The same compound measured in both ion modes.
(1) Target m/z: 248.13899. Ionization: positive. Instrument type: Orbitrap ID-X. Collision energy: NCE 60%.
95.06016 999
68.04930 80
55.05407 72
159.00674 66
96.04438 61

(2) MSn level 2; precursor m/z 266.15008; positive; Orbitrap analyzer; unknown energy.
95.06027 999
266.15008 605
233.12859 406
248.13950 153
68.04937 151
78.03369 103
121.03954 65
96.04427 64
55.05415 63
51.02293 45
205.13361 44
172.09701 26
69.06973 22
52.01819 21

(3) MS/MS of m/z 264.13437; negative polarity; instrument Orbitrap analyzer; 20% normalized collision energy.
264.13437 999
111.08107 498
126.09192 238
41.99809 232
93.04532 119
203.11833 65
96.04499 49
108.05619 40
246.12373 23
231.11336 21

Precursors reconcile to 265.1423 from 248.13899 as [M+H-H2O]+, 265.1428 from 266.15008 as [M+H]+, 265.1416 from 264.13437 as [M-H]-.
Give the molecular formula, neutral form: C13H19N3O3. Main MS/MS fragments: from the [M+H-H2O]+ precursor, 96.04438 C5H6NO+, 95.06016 C5H7N2+, 68.04930 C4H6N+, 55.05407 C4H7+. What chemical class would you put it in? Pyridines and derivatives. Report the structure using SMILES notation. C(CCCCC(=O)NO)CC(=O)Nc1cccnc1. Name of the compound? pyroxamide.
